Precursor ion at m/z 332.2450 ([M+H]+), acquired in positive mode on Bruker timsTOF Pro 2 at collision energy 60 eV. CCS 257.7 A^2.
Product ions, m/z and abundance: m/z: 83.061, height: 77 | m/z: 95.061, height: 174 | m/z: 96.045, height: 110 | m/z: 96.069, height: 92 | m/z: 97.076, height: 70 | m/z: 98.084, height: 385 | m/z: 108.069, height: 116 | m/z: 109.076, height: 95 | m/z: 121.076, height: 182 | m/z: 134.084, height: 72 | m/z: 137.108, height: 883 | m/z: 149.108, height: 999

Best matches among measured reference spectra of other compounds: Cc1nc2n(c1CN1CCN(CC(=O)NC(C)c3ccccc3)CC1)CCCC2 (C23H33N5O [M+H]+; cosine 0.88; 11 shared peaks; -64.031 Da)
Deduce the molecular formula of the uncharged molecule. C18H29N5O
What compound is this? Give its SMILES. Cc1nc2n(c1CN1CCN(C3CCN(C)C3=O)CC1)CCCC2
Exam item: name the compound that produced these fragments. 1-methyl-3-[4-({2-methyl-5H,6H,7H,8H-imidazo[1,2-a]pyridin-3-yl}methyl)piperazin-1-yl]pyrrolidin-2-one
